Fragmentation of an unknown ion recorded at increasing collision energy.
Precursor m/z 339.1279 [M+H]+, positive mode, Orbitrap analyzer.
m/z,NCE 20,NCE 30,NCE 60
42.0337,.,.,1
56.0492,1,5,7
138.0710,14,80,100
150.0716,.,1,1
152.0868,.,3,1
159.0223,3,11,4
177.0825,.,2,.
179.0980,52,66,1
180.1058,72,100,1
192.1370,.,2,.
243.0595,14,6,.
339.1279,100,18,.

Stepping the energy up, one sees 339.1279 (C15H20FN4O2S+) lose its lead to 138.0710 (C8H9FN+).
1. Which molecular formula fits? C15H19FN4O2S
2. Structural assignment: Cc1nn(C)cc1S(=O)(=O)N1CCN(c2ccccc2F)CC1
